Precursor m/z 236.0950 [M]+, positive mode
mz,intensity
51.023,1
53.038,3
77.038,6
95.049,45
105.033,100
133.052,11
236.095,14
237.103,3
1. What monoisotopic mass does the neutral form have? 236.0950
2. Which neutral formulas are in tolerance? C15H12N2O (+2.5 ppm), C7H13F5N2O (+3.2 ppm), C13H17O2P (-4.5 ppm); 5 CHNOPSFCl formulas within 5 ppm
3. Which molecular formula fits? C15H12N2O
4. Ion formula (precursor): C15H12N2O+
5. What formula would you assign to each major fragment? 105.033 C7H5O+, 77.038 C6H5+
6. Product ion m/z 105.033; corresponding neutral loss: C8H7N2
7. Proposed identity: N-(1H-indol-5-yl)benzamide
8. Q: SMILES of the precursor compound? O=C(Nc1ccc2[nH]ccc2c1)c1ccccc1
9. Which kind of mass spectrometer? Orbitrap ID-X
10. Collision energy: stepped or merged NCE 20/30/60
